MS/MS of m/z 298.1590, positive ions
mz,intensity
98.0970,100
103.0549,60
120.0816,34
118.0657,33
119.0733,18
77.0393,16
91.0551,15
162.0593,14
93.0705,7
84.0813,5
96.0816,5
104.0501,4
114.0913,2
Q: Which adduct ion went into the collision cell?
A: [M+H]+
Q: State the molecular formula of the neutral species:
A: C14H23N3O2S
Q: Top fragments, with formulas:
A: 162.0593 C6H12NO2S+; 120.0816 C8H10N+; 119.0733 C8H9N+; 118.0657 C8H8N+; 103.0549 C8H7+; 98.0970 C6H12N+; 91.0551 C7H7+; 77.0393 C6H5+
Q: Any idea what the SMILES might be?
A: NC(CNS(=O)(=O)CC1CCNCC1)c1ccccc1
Q: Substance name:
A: N-(2-amino-2-phenylethyl)-1-(piperidin-4-yl)methanesulfonamide
Q: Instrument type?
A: Bruker timsTOF Pro 2
Q: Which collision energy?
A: 60 eV
Q: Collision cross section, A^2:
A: 171.0
